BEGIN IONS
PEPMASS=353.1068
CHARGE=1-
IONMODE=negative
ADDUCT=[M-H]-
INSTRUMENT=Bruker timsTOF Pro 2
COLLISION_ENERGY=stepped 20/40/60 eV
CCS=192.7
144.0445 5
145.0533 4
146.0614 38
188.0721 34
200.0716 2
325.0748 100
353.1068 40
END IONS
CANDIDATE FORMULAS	C20H19ClN2O2 (+1.6 ppm), C17H20ClFN2O3 (-1.6 ppm), C12H16FN8O2P (+6.5 ppm), C16H23N2O3PS (-7.4 ppm), C10H14F4N8O2 (-9.9 ppm); 95 CHNOPSFCl formulas within 10 ppm
FORMULA	C20H19ClN2O2
FRAGMENTS	325.0748 C18H14ClN2O2-, 146.0614 C9H8NO-, 144.0445 C9H6NO-
SMILES	O=C1CCc2cc(C(=O)NC3(c4ccc(Cl)cc4)CCC3)ccc2N1
